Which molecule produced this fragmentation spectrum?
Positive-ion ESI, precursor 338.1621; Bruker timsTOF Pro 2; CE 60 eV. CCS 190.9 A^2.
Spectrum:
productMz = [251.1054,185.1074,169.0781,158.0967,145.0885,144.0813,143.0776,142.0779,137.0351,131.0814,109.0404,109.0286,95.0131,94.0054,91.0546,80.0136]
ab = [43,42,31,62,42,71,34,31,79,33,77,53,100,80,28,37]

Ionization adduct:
[M+H]+
What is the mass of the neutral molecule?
337.1539
What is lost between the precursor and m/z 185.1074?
C6H7N3O2
Suggest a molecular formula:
C18H19N5O2
IHD?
12
Connectivity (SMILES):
Cc1cc(C)c(-c2cc(NC(=O)c3ccc(=O)n(C)n3)[nH]n2)cc1C
